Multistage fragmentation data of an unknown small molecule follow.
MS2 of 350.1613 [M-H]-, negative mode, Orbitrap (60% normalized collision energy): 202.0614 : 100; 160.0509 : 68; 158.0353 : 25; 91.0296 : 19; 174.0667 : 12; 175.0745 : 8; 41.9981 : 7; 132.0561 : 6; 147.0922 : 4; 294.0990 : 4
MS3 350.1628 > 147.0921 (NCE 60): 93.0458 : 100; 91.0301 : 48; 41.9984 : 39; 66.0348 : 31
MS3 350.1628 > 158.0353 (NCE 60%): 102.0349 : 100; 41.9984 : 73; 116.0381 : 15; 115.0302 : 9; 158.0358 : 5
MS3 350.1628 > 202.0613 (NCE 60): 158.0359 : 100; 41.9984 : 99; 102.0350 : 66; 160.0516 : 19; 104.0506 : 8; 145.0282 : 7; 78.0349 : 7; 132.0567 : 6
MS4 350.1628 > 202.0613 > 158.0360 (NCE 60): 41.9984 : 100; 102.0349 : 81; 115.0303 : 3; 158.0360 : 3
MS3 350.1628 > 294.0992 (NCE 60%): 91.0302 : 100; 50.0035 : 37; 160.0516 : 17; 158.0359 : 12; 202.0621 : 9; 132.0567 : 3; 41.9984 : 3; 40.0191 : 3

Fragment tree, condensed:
C19H20N5O2- -(C10H9N3O2)-> C9H11N2-
C19H20N5O2- -(C11H16N2O)-> C8H4N3O-
C19H20N5O2- -(C9H12N2)-> C10H8N3O2- -(C2H4O)-> C8H4N3O-
C19H20N5O2- -(C4H8)-> C15H12N5O2-
Formula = C19H21N5O2
Smiles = C(=O)(Nc1n[nH]c(-c2ccc(C)o2)c1C)c1ccc(NCC2CC2)nc1
